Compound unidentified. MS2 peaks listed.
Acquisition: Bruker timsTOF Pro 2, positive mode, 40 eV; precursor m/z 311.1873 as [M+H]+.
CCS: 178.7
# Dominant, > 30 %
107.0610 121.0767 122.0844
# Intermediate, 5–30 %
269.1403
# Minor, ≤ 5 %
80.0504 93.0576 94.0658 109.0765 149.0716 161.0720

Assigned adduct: [M+H]+. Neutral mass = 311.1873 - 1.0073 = 310.1800 Da.
Formula: C18H22N4O, +2.1 ppm, RDBE 10 (one of 24 candidates at 10 ppm).
Annotated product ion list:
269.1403 C15H17N4O+, loss of propene (C3H6)
149.0716 C8H9N2O+, loss of C10H14N2
122.0844 C7H10N2+, loss of C11H13N2O
121.0767 C7H9N2+, loss of C11H14N2O
107.0610 C6H7N2+, loss of C12H16N2O
94.0658 C6H8N+, loss of C12H15N3O
Observed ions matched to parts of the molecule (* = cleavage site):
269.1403 *N(C)c1ccc(CNc2ccc3c(c2)C(=O)NC3)cn1
149.0716 *Nc1ccc2c(c1)C(=O)NC2
122.0844 *Cc1ccc(N(*)C)nc1
121.0767 *Cc1ccc(N(*)C)nc1
Compound: CC(C)N(C)c1ccc(CNc2ccc3c(c2)C(=O)NC3)cn1; Formula: C18H22N4O
